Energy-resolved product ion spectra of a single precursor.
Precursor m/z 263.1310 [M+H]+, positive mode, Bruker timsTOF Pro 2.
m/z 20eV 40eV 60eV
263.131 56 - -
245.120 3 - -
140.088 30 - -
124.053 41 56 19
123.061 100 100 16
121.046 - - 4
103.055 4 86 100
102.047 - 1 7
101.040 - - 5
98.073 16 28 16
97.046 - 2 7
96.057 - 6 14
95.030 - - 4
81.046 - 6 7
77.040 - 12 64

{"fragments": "140.088 C8H11FN+, 123.061 C8H8F+, 98.073 C4H8N3+", "formula": "C13H15FN4O", "smiles": "Cc1cc(NC(=O)NCCc2ccc(F)cc2)[nH]n1"}
